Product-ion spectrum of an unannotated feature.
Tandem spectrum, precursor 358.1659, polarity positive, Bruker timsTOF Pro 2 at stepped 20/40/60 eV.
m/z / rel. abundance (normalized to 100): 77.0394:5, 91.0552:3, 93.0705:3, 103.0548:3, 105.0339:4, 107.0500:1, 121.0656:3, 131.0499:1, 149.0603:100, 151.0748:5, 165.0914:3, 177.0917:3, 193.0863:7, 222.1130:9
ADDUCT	[M+H]+
FORMULA	C20H23NO5
SMILES	c12ccc(CNC(=O)CCc3cc(OC)cc(OC)c3)cc1OCCO2
NAME	N-[(2,3-dihydro-1,4-benzodioxin-6-yl)methyl]-3-(3,5-dimethoxyphenyl)propanamide
